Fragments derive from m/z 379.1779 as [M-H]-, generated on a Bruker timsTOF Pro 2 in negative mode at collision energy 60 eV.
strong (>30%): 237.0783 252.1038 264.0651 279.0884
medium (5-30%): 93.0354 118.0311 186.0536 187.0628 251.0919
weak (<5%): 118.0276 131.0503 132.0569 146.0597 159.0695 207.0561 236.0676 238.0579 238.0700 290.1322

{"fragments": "290.1322 C18H16N3O-; 279.0884 C15H11N4O2-; 251.0919 C14H11N4O-; 237.0783 C13H9N4O-; 187.0628 C9H7N4O-; 159.0695 C8H7N4-; 93.0354 C6H5O-", "formula": "C21H24N4O3", "groups": "amide, methoxy, benzene ring, pyrimidine", "smiles": "COc1ccc(-n2c(C)c(C)c3c(NC(=O)C4CCOCC4)ncnc32)cc1", "name": "N-[7-(4-methoxyphenyl)-5,6-dimethyl-7H-pyrrolo[2,3-d]pyrimidin-4-yl]oxane-4-carboxamide"}
